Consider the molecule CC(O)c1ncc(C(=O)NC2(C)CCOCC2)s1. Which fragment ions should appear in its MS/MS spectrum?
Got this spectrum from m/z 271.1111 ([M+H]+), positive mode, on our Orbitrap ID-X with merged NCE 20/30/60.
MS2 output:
41.0385 2 C3H5+
43.0177 4 C2H3O+
58.9948 15
69.0697 5 C5H9+
79.0540 4 C6H7+
97.0647 100 C6H9O+
112.0214 27 C5H6NS+
155.0274 9 C6H7N2OS+
173.0380 5 C6H9N2O2S+
253.1006 6 C12H17N2O2S+
271.1111 15 C12H19N2O3S+
